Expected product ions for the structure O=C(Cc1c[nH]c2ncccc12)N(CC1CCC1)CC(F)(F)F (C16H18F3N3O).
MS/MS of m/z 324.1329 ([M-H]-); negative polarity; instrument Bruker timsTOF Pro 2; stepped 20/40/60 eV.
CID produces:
(68.997 5)  (129.047 5)  (153.045 7)  (183.045 2)  (196.051 4)  (236.082 24)  (256.124 3)  (264.115 44)  (284.123 14)  (324.133 100)
Ion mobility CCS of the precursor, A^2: 168.0
